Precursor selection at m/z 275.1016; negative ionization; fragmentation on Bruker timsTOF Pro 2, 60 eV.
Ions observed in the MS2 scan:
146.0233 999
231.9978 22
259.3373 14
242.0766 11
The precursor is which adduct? [M-H]-
Which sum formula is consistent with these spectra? C12H15F3N2O2
Elucidated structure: CC(C)C(O)CNC(=O)c1ccncc1C(F)(F)F
